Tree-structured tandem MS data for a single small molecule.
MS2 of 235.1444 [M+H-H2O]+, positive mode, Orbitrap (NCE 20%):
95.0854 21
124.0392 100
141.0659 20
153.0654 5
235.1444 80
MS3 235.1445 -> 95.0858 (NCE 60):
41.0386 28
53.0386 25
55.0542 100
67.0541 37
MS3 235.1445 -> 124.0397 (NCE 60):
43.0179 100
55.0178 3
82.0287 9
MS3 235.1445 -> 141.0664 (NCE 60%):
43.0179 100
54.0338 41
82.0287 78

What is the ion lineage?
C13H19N2O2+ -(C6H8N2O2)-> C7H11+
C13H19N2O2+ -(C7H13N)-> C6H6NO2+
C13H19N2O2+ -(C7H10)-> C6H9N2O2+
- What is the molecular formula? C13H20N2O3
- Connectivity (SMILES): Cc1noc(C)c1C(=O)NCC1(CO)CCCC1
